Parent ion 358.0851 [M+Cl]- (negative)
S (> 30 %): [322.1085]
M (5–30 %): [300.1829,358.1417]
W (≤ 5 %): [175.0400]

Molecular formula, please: C19H17NO4
Parent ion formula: C19H17ClNO4-
Assigned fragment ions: 322.1085 C19H16NO4-
Losses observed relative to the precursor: ClH (hydrogen chloride) to 322.1085
Name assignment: N-(4-methyl-2-oxo-2H-chromen-7-yl)-2-phenoxypropanamide
What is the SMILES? Cc1cc(=O)oc2cc(NC(=O)C(C)Oc3ccccc3)ccc12
Instrument: Orbitrap ID-X
Energy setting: 15% (normalized)
